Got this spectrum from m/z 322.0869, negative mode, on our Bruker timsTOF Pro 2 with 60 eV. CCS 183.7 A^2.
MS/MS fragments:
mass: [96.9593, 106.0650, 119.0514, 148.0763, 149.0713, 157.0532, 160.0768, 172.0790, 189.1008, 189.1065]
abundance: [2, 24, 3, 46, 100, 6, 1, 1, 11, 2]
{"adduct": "[M-H]-", "formula": "C14H17N3O4S", "smiles": "NC(=O)NCc1ccc(C(=O)NC2(C(=O)O)CCSC2)cc1"}
